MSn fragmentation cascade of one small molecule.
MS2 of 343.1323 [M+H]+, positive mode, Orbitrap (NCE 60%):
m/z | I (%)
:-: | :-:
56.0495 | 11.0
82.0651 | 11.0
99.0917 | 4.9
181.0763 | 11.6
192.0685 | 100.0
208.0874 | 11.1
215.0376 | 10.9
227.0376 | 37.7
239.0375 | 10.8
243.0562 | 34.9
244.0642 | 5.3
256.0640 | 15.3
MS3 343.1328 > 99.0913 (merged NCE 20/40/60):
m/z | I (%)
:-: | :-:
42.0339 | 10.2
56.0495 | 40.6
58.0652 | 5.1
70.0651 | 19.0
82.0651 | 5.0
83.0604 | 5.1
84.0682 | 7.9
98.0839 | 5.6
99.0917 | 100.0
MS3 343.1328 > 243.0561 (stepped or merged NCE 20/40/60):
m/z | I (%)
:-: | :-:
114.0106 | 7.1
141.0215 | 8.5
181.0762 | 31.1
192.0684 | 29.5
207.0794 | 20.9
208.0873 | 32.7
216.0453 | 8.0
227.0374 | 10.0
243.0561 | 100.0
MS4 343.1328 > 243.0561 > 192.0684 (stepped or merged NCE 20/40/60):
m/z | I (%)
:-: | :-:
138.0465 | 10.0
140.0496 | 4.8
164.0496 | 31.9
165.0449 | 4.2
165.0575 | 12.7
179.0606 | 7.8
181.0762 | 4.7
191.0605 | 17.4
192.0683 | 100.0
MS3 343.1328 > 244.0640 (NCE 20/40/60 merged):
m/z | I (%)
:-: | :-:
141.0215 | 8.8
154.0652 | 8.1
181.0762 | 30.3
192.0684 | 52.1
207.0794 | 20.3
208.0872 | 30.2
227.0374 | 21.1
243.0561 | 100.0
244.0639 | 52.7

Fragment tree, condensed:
C18H20ClN4O+ -(C13H9ClN2O)-> C5H11N2+
C18H20ClN4O+ -(C5H9NO)-> C13H11ClN3+
Which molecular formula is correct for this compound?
C18H19ClN4O
Name:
Clozapine N-oxide
Which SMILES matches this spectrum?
c1cc2c(cc1Cl)N=C(N1CC[N+](C)([O-])CC1)c1ccccc1N2
